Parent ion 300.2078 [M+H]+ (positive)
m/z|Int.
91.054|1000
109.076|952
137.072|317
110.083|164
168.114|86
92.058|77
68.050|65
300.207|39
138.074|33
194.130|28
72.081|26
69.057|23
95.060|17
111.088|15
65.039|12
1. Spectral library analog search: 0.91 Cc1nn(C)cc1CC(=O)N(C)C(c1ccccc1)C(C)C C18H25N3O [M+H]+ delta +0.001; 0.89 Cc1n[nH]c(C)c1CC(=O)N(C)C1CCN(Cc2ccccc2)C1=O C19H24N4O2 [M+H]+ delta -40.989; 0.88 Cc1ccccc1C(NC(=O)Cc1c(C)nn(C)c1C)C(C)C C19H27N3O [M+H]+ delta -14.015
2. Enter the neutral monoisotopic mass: 299.1998
3. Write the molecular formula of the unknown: C18H25N3O
4. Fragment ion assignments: 168.114 C8H14N3O+; 137.072 C7H9N2O+; 109.076 C6H9N2+; 91.054 C7H7+; 68.050 C4H6N+
5. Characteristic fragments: 91.054 = benzyl/tropylium
6. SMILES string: CCC(Cc1ccccc1)N(C)C(=O)Cc1cn(C)nc1C
7. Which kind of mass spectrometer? Bruker timsTOF Pro 2
8. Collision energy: 40 eV
9. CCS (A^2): 173.6
